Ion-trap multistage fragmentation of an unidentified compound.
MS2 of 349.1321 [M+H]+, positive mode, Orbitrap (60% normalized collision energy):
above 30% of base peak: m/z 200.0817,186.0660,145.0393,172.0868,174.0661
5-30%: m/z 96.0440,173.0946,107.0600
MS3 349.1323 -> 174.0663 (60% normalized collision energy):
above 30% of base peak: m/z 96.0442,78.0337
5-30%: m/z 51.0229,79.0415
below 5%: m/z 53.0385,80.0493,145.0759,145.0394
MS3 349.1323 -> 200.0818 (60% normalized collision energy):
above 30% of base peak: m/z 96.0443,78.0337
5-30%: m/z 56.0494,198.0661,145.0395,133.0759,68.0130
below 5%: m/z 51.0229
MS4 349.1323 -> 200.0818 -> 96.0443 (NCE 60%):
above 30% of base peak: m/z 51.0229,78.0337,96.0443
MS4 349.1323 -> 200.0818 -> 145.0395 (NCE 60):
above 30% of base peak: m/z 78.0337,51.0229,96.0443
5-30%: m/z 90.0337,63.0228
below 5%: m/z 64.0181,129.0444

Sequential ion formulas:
C16H21N4O3S+ -(C7H13NO2S)-> C9H8N3O+
C16H21N4O3S+ -(C5H11NO2S)-> C11H10N3O+ -(C3H5N)-> C8H5N2O+
formula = C16H20N4O3S
smiles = C1CC1S(=O)(=O)N(C)CC1CN(c2cc(=O)n3ccccc3n2)C1
